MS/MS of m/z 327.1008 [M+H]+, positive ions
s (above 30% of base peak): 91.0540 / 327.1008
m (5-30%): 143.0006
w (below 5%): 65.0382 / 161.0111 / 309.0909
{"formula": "C17H15ClN4O", "fragments": "309.0909 C17H14ClN4+, 143.0006 C5H4ClN2O+, 91.0540 C7H7+", "neutral_losses": "H2O (water) to 309.0909", "diagnostic_ions": "91.0540 = benzyl/tropylium", "smiles": "Cn1cc(Cl)c(C(=O)N(Cc2ccccc2)c2ccccn2)n1", "name": "N-benzyl-4-chloro-1-methyl-N-(2-pyridinyl)-1H-pyrazole-3-carboxamide", "instrument": "Orbitrap ID-X", "collision_energy": "stepped or merged NCE 20/30/60"}
